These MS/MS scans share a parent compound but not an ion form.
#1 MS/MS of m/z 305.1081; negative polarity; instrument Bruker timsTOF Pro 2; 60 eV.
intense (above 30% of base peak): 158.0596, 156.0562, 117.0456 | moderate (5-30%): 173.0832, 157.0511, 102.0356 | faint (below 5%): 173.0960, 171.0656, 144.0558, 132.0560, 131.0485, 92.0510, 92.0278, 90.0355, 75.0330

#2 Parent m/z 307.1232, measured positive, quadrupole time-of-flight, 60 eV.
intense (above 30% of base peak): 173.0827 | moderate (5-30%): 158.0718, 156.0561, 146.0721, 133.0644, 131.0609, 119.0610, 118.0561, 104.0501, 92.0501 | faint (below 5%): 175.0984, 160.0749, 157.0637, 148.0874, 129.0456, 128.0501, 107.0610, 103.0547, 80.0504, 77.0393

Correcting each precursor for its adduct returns 306.1154 from 305.1081 as [M-H]-; 306.1159 from 307.1232 as [M+H]+.
Elemental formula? C14H18N4O2S
Note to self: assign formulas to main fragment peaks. from the [M+H]+ precursor, 173.0827 C9H9N4+, 158.0718 C9H8N3+, 156.0561 C9H6N3+, 146.0721 C8H8N3+, 92.0501 C6H6N+
Top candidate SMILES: Cn1cnnc1-c1ccccc1NS(=O)(=O)CC1CCC1
